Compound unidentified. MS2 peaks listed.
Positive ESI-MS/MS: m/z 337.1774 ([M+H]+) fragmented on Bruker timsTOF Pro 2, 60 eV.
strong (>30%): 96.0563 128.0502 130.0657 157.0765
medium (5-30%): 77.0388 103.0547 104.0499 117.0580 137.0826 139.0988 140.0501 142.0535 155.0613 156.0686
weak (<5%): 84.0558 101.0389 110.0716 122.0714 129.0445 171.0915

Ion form [M+H]+; neutral M computed as 337.1774 - 1.0073 = 336.1701.
Searched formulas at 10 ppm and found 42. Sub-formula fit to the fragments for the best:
C18H20N6O +0.8 ppm, 100%
C15H21FN6O2 -2.6 ppm, 100%
C16H25N4O2P -4.1 ppm, 100%
Equal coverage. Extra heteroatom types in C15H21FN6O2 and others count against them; C18H20N6O stands (+0.8 ppm, RDBE 12).
With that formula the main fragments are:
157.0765 C10H9N2+, loss of C8H12N4O
156.0686 C10H8N2+, loss of C8H13N4O
155.0613 C10H7N2+, loss of C8H14N4O
142.0535 C9H6N2+, loss of C9H15N4O
139.0988 C6H11N4+, loss of C12H10N2O
137.0826 C6H9N4+, loss of C12H12N2O
128.0502 C9H6N+, loss of C9H15N5O
96.0563 C4H6N3+, loss of C14H15N3O
77.0388 C6H5+, loss of C12H16N6O; phenyl
Annotation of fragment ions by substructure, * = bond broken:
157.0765 *Cc1cnn(-c2ccccc2)c1
156.0686 *Cc1cnn(-c2ccccc2)c1
155.0613 *Cc1cnn(-c2ccccc2)c1
142.0535 *c1cnn(-c2ccccc2)c1
The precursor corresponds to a C18H20N6O species with structure Cc1nnc2n1CCN(C(=O)CCc1cnn(-c3ccccc3)c1)C2.
Caveat: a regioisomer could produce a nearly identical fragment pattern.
